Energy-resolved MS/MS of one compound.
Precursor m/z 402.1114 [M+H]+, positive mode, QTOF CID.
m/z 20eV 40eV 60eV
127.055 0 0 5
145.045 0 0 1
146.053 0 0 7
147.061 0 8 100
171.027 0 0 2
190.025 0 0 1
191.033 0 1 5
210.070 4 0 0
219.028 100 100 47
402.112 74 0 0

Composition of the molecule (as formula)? C20H20FN3OS2
Compound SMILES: c1(-c2sc(C(=O)N3CCN(c4nc(C)cs4)CC3)cc2C)ccc(F)cc1
